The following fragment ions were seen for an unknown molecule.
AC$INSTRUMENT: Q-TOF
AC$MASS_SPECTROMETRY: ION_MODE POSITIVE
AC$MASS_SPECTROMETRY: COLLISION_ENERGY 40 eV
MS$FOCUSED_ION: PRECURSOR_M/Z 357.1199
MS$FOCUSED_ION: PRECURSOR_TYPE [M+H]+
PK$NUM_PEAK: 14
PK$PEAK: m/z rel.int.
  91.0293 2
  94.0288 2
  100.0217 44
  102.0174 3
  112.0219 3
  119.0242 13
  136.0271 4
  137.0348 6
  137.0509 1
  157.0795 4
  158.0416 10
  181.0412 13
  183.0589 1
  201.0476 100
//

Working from [M+H]+: M = 357.1199 - 1.0073 = 356.1126 Da.
Formula: C15H18F2N4O2S, +2.2 ppm, RDBE 8 (one of 102 candidates at 10 ppm).
Consistent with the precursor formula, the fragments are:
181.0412 C8H6FN2O2+, loss of C7H13FN2S
158.0416 C7H6F2NO+, loss of C8H13N3OS
157.0795 C7H13N2S+, loss of C8H6F2N2O2
137.0348 C6H5N2O2+, loss of C9H14F2N2S
136.0271 C6H4N2O2+, loss of C9H15F2N2S
119.0242 C6H3N2O+, loss of C9H16F2N2OS
100.0217 C4H6NS+, loss of C11H13F2N3O2
Fragment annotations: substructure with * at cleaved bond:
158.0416 *c1cccc(OCC(F)F)n1
157.0795 *N(CC)CCc1nccs1
137.0348 *Oc1cccc(NC(*)=O)n1
136.0271 *Oc1cccc(NC(*)=O)n1
Everything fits CCN(CCc1nccs1)C(=O)Nc1cccc(OCC(F)F)n1, a C15H18F2N4O2S molecule.
